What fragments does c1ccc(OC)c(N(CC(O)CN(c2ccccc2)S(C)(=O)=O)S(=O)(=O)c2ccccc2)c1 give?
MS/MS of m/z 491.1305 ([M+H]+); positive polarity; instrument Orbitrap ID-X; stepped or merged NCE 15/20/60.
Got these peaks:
<pre>
  x=350.1295 y=65 C17H22N2O4S+
  x=136.0759 y=100 C8H10NO+
  x=121.0525 y=20 C7H7NO+
  x=120.0448 y=4 C7H6NO+
</pre>
